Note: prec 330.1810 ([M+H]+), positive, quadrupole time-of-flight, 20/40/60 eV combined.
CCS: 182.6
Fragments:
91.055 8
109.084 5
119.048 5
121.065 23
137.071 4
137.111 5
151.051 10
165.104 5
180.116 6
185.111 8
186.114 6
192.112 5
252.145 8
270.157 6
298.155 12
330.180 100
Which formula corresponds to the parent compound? C18H23N3O3
Elucidated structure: CCn1ccnc1C1OCCC1NC(=O)C(OC)c1ccccc1
Putative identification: N-[(2S,3S)-2-(1-ethyl-1H-imidazol-2-yl)oxolan-3-yl]-2-methoxy-2-phenylacetamide
